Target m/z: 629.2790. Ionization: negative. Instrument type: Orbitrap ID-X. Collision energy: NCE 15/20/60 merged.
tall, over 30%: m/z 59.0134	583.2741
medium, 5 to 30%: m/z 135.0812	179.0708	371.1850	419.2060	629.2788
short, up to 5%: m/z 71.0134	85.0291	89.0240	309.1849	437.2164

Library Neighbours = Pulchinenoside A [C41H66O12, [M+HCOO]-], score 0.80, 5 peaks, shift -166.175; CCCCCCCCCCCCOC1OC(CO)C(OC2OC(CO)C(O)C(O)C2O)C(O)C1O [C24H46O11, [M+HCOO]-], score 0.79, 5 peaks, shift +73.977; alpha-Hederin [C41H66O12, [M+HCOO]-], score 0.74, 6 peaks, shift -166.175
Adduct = [M+HCOO]-
Neutral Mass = 584.2833
Formula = C29H44O12
Fragments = 583.2741 C29H43O12-; 437.2164 C23H33O8-; 419.2060 C23H31O7-; 371.1850 C22H27O5-; 179.0708 C10H11O3-; 135.0812 C9H11O-; 85.0291 C4H5O2-; 59.0134 C2H3O2-
Np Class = Terpenoids / Steroids
Name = ouabain
Smiles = C1C(OC2OC(C)C(O)C(O)C2O)CC2(O)CCC3C(C(O)CC4(C)C(C5=CC(=O)OC5)CCC34O)C2(CO)C1O
Main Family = Apocynaceae
